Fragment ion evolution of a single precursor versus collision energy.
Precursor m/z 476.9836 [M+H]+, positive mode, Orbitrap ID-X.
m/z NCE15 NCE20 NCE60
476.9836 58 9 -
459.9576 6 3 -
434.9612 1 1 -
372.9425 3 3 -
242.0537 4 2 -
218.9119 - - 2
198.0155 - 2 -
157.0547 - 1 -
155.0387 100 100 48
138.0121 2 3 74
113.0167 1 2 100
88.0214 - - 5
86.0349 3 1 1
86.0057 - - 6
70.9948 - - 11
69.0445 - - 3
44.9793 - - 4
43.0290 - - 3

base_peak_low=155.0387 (C5H7N4S+); base_peak_high=113.0167 (C4H5N2S+)
Q: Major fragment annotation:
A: 155.0387 C5H7N4S+; 138.0121 C5H4N3S+; 113.0167 C4H5N2S+; 70.9948 C3H3S+
Q: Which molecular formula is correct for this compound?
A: C14H17BrN6O2S3
Q: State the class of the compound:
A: Benzenesulfonamides
Q: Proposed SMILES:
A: NC(N)=Nc1nc(CSCCN=CNS(=O)(=O)c2ccc(Br)cc2)cs1
Q: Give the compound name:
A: Ebrotidine
